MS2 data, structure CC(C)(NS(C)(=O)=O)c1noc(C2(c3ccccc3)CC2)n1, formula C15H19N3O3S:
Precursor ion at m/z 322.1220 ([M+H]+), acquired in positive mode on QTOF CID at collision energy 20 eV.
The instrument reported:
peaks = {227.1185: (1.00, "C14H15N2O+"), 136.0431: (0.60, "C4H10NO2S+"), 117.0704: (0.60, "C9H9+"), 145.0654: 0.16, 322.1229: (0.11, "C15H20N3O3S+")}
CCS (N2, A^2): 170.4
